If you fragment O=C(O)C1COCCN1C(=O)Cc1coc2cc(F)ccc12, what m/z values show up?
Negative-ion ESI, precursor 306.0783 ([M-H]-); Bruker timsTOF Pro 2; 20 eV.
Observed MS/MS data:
data = [(130.0511, 100, "C5H8NO3-"), (149.0411, 38, "C9H6FO-"), (175.0204, 23, "C10H4FO2-"), (193.0308, 66), (262.0887, 19, "C14H13FNO3-"), (306.0792, 11, "C15H13FNO5-")]
